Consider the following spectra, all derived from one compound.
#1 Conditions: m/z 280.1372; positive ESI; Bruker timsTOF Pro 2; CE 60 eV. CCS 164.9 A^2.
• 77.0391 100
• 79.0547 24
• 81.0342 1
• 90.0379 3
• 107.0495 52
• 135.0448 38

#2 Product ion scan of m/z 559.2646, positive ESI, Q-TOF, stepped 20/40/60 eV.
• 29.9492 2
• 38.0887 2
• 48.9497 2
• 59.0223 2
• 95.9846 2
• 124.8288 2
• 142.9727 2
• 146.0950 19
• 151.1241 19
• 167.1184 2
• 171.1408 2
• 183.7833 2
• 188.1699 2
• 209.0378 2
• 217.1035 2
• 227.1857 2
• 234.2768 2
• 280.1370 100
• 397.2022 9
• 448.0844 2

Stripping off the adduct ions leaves 279.1299 from 280.1372 as [M+H]+, 279.1287 from 559.2646 as [2M+H]+.
{"formula": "C15H21NO2S", "fragments": "from the [M+H]+ precursor, 135.0448 C8H7O2+; 107.0495 C7H7O+; 79.0547 C6H7+; 77.0391 C6H5+", "smiles": "Cc1ccc(O)c(C(=O)N2CCSC(C)(C)CC2)c1"}
